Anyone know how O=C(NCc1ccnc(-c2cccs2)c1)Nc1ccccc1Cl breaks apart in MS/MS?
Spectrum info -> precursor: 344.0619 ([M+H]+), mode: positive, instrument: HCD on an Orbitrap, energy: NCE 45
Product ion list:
162.0372 0.03
175.0452 0.04
189.0482 0.13
191.0638 0.06
217.0432 1.00
